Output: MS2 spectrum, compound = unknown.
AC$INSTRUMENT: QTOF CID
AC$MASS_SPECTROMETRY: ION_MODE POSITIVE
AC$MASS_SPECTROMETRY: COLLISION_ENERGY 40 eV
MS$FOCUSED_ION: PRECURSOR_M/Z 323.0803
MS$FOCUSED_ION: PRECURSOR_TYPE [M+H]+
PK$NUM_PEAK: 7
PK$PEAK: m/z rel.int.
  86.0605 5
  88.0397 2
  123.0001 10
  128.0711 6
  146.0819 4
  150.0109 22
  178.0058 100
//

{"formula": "C15H15ClN2O4", "smiles": "O=C(O)CC1CN(C(=O)c2cc3cc(Cl)ccc3[nH]2)CCO1", "name": "2-[4-(5-chloro-1H-indole-2-carbonyl)morpholin-2-yl]acetic acid"}
